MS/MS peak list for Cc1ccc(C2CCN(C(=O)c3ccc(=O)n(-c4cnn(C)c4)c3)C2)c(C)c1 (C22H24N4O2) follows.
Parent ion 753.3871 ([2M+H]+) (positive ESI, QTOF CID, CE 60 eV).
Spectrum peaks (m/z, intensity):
m/z (Th)	Abundance [%]
202.0614	18
204.0766	5
377.1978	100
Collision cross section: 274.5
